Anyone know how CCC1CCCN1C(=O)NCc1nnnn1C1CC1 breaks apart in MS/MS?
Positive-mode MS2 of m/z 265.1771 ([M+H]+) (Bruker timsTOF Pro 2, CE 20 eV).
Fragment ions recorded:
strong (>30%): 126.092 [C7H12NO+]
medium (5-30%): 83.086 [C6H11+] 98.097 [C6H12N+] 100.113 [C6H14N+] 166.073 [C6H8N5O+]
weak (<5%): 265.176 [C12H21N6O+]
